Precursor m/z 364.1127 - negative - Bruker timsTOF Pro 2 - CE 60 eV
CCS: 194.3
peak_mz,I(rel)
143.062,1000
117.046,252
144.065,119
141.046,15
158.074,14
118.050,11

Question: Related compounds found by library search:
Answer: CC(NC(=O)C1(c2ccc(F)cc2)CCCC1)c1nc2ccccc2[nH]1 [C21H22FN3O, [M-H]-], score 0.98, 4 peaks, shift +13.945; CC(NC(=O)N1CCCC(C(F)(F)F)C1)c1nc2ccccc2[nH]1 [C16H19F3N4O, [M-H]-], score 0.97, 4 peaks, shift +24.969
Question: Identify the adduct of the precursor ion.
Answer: [M-H]-
Question: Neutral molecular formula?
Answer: C20H19N3O2S
Question: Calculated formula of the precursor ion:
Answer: C20H18N3O2S-
Question: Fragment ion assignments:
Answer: 143.062 C9H7N2-, 117.046 C7H5N2-
Question: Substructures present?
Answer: amide; thioether; benzene ring; furan; imidazole
Question: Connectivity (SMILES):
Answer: CSCc1c(C(=O)NC(C)c2nc3ccccc3[nH]2)oc2ccccc12
Question: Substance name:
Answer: N-[1-(1H-1,3-benzodiazol-2-yl)ethyl]-3-[(methylsulfanyl)methyl]-1-benzofuran-2-carboxamide
